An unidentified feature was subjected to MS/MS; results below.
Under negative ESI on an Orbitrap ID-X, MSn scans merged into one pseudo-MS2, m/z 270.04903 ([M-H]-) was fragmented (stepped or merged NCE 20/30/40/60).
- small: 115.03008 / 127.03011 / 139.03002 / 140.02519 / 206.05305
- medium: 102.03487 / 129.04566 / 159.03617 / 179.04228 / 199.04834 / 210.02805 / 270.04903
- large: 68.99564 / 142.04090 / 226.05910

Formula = C11H8F3N3O2
Smiles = O=C(O)CNc1nc(C(F)(F)F)nc2ccccc12
